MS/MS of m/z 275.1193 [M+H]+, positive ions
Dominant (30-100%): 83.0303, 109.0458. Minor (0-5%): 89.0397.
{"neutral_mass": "274.1118", "formula": "C15H15FN2O2", "groups": "amide, alcohol, aniline nitrogen, benzene ring, aryl fluoride", "smiles": "O=C(CO)Nc1cccc(NCc2ccc(F)cc2)c1", "instrument": "Bruker timsTOF Pro 2", "collision_energy": "60 eV", "ccs": "167.8"}
